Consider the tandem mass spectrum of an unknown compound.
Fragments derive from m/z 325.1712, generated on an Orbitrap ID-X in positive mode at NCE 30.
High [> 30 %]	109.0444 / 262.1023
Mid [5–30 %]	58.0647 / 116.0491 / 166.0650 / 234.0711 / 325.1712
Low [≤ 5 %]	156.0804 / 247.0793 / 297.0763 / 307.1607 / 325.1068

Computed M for [M+H]+: 325.1712 - 1.0073 = 324.1639
Got 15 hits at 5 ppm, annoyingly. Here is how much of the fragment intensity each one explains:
C20H21FN2O +0.4 ppm, 68%
C10H19F3N8O +1.6 ppm, 61%
C17H22F2N2O2 -3.1 ppm, 65%
Looks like C20H21FN2O is the answer: fragments fit, +0.4 ppm, RDBE 11.
Consistent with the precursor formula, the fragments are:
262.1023 C18H13FN+, loss of C2H9NO
234.0711 C16H9FN+, loss of C4H13NO
116.0491 C8H6N+, loss of C12H16FNO
109.0444 C7H6F+, loss of C13H16N2O; fluorobenzyl
58.0647 C3H8N+, loss of C17H14FNO; dimethyliminium
Compound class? Benzenoids > Benzene and substituted derivatives > Phenylbutylamines
Result: Escitalopram | C20H21FN2O | CN(C)CCCC1(c2ccc(F)cc2)OCc2cc(C#N)ccc21
